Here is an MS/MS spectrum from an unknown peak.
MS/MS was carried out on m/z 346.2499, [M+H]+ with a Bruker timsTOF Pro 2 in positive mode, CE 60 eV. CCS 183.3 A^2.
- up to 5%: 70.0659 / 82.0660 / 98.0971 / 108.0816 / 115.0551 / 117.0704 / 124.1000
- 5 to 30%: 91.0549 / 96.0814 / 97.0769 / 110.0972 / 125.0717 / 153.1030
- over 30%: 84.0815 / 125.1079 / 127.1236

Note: [M+H]+ assumed; M = 346.2499 - 1.0073 = 345.2426 Da.
Only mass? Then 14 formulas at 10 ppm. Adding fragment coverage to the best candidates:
C17H32FN3O3 -0.4 ppm, 95%
C20H31N3O2 +2.9 ppm, 100%
C17H35N3O2S -6.9 ppm, 95%
C13H28FN9O +7.4 ppm, 98%
Top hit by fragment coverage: C20H31N3O2 [+2.9 ppm, RDBE 7]
How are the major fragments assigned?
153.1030 C8H13N2O+, loss of C12H19NO
127.1236 C7H15N2+, loss of C13H17NO2
125.1079 C7H13N2+, loss of C13H19NO2
125.0717 C6H9N2O+, loss of C14H23NO
110.0972 C7H12N+, loss of C13H20N2O2
97.0769 C5H9N2+, loss of C15H23NO2
84.0815 C5H10N+, loss of C15H22N2O2
Assign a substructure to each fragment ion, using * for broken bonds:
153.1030 *C(=O)N1CCN2CCCC2C1
127.1236 *N1CCN2CCCC2C1
125.1079 *N1CCN2CCCC2C1
110.0972 *CCN1CCCC1C*
Answer: C20H31N3O2, CC(C)(CO)C(CNC(=O)N1CCN2CCCC2C1)c1ccccc1
